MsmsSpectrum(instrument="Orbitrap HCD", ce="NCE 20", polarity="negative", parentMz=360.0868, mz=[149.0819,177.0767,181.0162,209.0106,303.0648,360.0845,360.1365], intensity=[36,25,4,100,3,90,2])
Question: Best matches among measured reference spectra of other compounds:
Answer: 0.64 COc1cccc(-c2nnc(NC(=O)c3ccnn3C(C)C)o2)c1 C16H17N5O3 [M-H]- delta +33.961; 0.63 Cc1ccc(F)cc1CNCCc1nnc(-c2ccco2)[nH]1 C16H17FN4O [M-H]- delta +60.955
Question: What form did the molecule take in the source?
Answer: [M-H]-
Question: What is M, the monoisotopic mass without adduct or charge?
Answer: 361.0942
Question: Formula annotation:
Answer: C16H16ClN5O3
Question: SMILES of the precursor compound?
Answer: COc1ccc(Cl)cc1C(=O)Nc1nnc(-c2ccnn2C(C)C)o1
